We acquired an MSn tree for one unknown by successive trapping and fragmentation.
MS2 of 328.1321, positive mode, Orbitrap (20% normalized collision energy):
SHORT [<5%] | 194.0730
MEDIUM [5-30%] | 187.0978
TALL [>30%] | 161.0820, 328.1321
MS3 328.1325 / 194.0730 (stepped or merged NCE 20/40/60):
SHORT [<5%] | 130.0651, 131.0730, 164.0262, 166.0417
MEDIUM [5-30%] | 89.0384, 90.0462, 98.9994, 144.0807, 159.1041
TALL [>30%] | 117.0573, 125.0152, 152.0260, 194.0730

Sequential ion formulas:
C17H19ClN5+, minus C6H6N4 gives C11H13ClN+
{"adduct": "[M+H]+", "formula": "C17H18ClN5", "smiles": "Cc1ccc(Cl)cc1N1CCN(c2nccn3nccc23)CC1"}
